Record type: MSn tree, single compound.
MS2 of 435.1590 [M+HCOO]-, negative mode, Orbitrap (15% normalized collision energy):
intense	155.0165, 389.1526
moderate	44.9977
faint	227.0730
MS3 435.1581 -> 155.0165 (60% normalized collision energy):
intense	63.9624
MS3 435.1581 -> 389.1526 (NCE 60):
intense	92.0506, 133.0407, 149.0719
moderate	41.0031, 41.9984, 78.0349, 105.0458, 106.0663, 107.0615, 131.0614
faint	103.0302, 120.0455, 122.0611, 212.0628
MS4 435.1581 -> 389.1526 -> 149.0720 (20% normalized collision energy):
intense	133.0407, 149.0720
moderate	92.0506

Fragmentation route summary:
C22H20FN6O3- -(CH2O2)-> C21H18FN6O- -(C13H9FN4)-> C8H9N2O-
Which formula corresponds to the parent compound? C21H19FN6O. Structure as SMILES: c12cnccn1c(NCCC(=O)NCc1ccccn1)c(-c1ccc(F)cc1)n2. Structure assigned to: 3-{[2-(4-FLUOROPHENYL)IMIDAZO[1,2-A]PYRAZIN-3-YL]AMINO}-N-[(PYRIDIN-2-YL)METHYL]PROPANAMIDE.
